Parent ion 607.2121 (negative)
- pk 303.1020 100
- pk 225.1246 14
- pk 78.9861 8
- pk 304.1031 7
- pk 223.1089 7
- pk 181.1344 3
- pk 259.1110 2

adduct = [2M-H]-
formula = C12H20N2O5S
groups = carboxylic acid; amide; sulfonamide; piperidine; pyrrolidine
smiles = CS(=O)(=O)N1CCCC1C(=O)N1CCCC(C(=O)O)C1
instrument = Bruker timsTOF Pro 2
collision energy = 20/40/60 eV combined
ccs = 234.5
